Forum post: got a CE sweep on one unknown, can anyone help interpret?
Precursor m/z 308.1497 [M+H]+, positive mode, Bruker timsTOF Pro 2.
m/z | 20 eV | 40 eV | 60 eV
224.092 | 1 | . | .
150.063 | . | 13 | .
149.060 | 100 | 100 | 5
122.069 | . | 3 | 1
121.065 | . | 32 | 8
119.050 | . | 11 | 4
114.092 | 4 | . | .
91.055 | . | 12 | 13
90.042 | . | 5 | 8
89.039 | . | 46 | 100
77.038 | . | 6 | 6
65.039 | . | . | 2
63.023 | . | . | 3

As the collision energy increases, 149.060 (C9H9O2+) gives way to 89.039 (C7H5+) as the dominant ion.
Fragments: 149.060 C9H9O2+, 121.065 C8H9O+, 119.050 C8H7O+, 91.055 C7H7+, 89.039 C7H5+
Formula: C16H21NO5
Smiles: COCc1cccc(C(=O)N(CC(=O)O)C2CCOCC2)c1
